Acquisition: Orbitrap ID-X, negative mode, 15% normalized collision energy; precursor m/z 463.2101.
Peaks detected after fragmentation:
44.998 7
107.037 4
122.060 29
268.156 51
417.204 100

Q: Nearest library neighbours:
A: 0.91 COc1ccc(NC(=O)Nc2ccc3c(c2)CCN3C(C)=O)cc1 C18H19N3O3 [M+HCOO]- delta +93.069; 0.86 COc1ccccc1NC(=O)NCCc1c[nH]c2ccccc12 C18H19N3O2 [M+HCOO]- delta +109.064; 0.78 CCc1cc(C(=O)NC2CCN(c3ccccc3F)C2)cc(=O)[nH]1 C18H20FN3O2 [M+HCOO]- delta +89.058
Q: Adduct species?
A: [M+HCOO]-
Q: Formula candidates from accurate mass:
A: C23H26N6O2 (+0.4 ppm), C15H36ClFN6S2 (+0.8 ppm), C13H35N6O5PS (-2.0 ppm), C17H36FO8P (-3.1 ppm), C21H31N4O3P (-3.5 ppm); 57 CHNOPSFCl formulas within 5 ppm
Q: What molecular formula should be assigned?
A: C23H26N6O2
Q: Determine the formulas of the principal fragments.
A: 417.204 C23H25N6O2-; 122.060 C7H8NO-
Q: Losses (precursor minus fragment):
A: CH2O2 (formic acid from the adduct) to 417.204
Q: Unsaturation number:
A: 14
Q: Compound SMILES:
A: N(C(=O)Nc1ccccc1OC)c1cccc(-c2ccc(N3CCN(C)CC3)nn2)c1
